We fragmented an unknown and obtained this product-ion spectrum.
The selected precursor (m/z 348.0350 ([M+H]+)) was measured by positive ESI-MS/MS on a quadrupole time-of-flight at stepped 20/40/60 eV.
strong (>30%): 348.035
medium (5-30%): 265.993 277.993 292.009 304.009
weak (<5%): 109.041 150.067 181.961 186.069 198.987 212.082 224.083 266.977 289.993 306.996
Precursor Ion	C15H15BrN3O2+
Fragments	306.996 C12H10BrN3O2+, 304.009 C13H11BrN3O+, 292.009 C12H11BrN3O+, 277.993 C11H9BrN3O+, 265.993 C10H9BrN3O+
Formula	C15H14BrN3O2
Rdbe	10
Groups	aniline nitrogen, benzene ring, morpholine, pyrimidine, aryl bromide
Smiles	Brc1ccccc1Oc1cc(N2C3COCC2C3)ncn1
Name	6-[6-(2-bromophenoxy)pyrimidin-4-yl]-3-oxa-6-azabicyclo[3.1.1]heptane
